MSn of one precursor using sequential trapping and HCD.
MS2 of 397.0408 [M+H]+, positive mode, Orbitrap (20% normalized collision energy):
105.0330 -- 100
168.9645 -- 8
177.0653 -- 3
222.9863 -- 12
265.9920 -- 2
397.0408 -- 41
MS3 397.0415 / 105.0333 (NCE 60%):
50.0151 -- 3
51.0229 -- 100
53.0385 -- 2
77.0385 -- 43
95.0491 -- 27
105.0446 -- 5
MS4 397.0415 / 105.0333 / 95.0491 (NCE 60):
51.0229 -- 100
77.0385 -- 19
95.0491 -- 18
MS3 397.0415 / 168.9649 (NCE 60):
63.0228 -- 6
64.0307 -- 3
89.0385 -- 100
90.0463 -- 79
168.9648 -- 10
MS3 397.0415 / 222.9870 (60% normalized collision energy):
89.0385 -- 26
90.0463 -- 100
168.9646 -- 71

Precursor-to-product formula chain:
C17H14BrN6O+, minus C10H8N6O gives C7H6Br+
FORMULA	C17H13BrN6O
SMILES	C(c1noc(-c2ccccc2)n1)n1nnc(Cc2ccccc2Br)n1
